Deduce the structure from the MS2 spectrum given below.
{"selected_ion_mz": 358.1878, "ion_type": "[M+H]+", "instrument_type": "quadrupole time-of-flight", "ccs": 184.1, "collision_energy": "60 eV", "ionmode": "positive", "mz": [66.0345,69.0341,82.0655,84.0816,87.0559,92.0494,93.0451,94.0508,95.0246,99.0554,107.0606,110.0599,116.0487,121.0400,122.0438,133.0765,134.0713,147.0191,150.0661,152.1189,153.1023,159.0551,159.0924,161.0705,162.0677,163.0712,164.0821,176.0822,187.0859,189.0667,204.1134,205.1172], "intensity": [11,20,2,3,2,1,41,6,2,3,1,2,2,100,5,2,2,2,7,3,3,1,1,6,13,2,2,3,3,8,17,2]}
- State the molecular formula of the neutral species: C18H23N5O3
- Name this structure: N-{4-[3-(2-oxoimidazolidin-1-yl)piperidine-1-carbonyl]pyridin-2-yl}cyclopropanecarboxamide
- Enter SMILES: O=C(Nc1cc(C(=O)N2CCCC(N3CCNC3=O)C2)ccn1)C1CC1
